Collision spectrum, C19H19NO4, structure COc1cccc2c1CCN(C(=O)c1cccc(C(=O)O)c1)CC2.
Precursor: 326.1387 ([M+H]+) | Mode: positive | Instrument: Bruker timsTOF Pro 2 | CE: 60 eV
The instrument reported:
strong (>30%): 121.0292 [C7H5O2+] 149.0241 [C8H5O3+]
medium (5-30%): 65.0396 [C5H5+] 75.0232 [C6H3+] 93.0341 [C6H5O+] 103.0186 [C7H3O+] 131.0499 [C9H7O+]
weak (<5%): 91.0539 [C7H7+] 103.0551 [C8H7+] 105.0707 [C8H9+] 117.0708 [C9H9+] 127.0538 [C10H7+]
Ion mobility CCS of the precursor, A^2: 246.5
